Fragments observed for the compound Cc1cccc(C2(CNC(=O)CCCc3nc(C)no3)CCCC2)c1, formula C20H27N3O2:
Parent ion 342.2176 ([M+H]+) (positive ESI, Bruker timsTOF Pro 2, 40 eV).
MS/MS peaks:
105.0707 999 C8H9+
153.0668 535 C7H9N2O2+
125.0719 154 C6H9N2O+
81.0712 62 C6H9+
79.0554 38 C6H7+
97.0772 34 C5H9N2+
83.0252 34 C3H3N2O+
131.0862 31 C10H11+
77.0398 30 C6H5+
173.1332 28 C13H17+
103.0555 26 C8H7+
96.0453 25 C5H6NO+
